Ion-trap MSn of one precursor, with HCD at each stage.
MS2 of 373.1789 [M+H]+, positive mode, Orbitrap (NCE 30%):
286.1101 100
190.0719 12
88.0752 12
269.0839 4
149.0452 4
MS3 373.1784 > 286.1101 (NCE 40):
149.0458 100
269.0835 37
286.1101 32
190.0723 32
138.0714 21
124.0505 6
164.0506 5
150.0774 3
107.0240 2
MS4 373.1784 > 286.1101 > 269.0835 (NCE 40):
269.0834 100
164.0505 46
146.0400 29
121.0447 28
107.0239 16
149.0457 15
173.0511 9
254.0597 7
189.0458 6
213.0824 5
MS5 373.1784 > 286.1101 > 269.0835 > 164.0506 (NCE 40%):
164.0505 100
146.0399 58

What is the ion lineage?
C18H22FN6O2+ -(C4H9NO)-> C14H13FN5O+ -(H3N)-> C14H10FN4O+ -(C5H3N3)-> C9H7FNO+
Molecular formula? C18H21FN6O2. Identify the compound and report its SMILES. C1CN(C(CNc2nc3c(cnn3C)c(=O)[nH]2)c2ccc(F)cc2)CCO1.
